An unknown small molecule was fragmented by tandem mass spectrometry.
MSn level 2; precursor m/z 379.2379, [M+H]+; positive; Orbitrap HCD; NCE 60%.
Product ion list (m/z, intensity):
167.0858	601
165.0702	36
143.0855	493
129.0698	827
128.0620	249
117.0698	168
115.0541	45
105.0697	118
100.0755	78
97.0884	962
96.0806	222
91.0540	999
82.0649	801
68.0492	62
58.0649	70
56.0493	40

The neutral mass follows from [M+H]+ as 379.2379 - 1.0073 = 378.2306 Da.
16 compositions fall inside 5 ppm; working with C24H30N2O2 (-0.3 ppm; RDBE 11).
Peak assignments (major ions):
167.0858 C13H11+, loss of C11H20N2O2
97.0884 C6H11N+, loss of C18H20NO2
96.0806 C6H10N+, loss of C18H21NO2
91.0540 C7H7+, loss of C17H24N2O2
82.0649 C5H8N+, loss of C19H23NO2
Likely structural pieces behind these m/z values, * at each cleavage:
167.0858 *C(*)(c1ccccc1)c1ccccc1
So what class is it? Benzene and substituted derivatives / Diphenylmethanes
We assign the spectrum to doxapram, formula C24H30N2O2, SMILES CCN1CC(CCN2CCOCC2)C(c2ccccc2)(c2ccccc2)C1=O.
